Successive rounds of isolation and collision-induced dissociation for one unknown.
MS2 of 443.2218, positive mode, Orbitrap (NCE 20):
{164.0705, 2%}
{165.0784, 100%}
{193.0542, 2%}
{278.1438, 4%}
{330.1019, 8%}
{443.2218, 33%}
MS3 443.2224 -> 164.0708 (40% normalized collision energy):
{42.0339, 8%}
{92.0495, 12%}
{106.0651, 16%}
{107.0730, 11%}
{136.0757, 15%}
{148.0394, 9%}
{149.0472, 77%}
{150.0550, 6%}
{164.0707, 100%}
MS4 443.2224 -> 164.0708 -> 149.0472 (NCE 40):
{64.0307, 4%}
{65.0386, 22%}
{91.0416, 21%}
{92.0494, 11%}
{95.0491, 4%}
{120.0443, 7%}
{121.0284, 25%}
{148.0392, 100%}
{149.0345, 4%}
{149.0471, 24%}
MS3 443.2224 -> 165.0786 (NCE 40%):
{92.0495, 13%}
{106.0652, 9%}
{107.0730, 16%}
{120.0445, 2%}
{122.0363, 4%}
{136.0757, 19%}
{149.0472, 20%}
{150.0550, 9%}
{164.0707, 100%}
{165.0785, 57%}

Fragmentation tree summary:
C22H31N6O2S+ -(C13H21N5S)-> C9H10NO2+ -(CH3)-> C8H7NO2+
C22H31N6O2S+ -(C13H20N5S)-> C9H11NO2+
adduct: [M+H]+
formula: C22H30N6O2S
smiles: CN(C)c1cc2c(cc1Sc1nc3c(N)nccc3n1CCNCC(C)(C)C)OCO2
